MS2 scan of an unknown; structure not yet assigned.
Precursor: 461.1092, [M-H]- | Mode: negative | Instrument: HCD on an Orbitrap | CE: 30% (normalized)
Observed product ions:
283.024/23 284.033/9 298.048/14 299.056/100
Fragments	299.056 C16H11O6-; 298.048 C16H10O6-; 284.033 C15H8O6-; 283.024 C15H7O6-
Formula	C22H22O11
Rdbe	12
Np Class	Shikimates and Phenylpropanoids; Isoflavonoids
Smiles	COc1c(OC2OC(CO)C(O)C(O)C2O)cc2occ(-c3ccc(O)cc3)c(=O)c2c1O
Name	Tectoridin
Main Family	Iridaceae
